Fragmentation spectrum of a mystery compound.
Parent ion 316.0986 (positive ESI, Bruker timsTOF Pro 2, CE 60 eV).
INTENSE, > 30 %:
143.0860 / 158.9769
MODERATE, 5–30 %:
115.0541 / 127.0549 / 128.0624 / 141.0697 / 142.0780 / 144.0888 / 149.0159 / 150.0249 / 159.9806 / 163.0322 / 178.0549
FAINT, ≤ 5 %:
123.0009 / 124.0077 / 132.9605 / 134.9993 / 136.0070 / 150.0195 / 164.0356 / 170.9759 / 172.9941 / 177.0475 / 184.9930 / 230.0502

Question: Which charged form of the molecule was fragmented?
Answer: [M+H]+
Question: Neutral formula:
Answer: C14H19Cl2N3O
Question: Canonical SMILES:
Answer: NCCNC(=O)N1CCC(c2c(Cl)cccc2Cl)CC1
